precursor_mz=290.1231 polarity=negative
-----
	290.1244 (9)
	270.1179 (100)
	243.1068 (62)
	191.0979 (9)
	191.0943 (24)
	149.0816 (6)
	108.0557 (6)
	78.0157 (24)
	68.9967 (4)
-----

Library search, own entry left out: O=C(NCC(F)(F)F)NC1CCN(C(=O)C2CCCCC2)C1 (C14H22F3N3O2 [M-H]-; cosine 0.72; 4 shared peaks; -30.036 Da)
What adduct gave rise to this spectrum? [M-H]-
Suggest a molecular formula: C11H16F3N5O
Annotate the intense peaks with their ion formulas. 270.1179 C11H14F2N5O-, 243.1068 C10H13F2N4O-, 191.0943 C9H11N4O-
Rings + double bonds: 5
Translate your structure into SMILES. Cn1c(CNC(=O)NCC(F)(F)F)nnc1C1CCC1
Which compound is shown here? 1-[(5-cyclobutyl-4-methyl-4H-1,2,4-triazol-3-yl)methyl]-3-(2,2,2-trifluoroethyl)urea
Instrument: Bruker timsTOF Pro 2
CE: 20/40/60 eV combined
CCS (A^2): 167.1
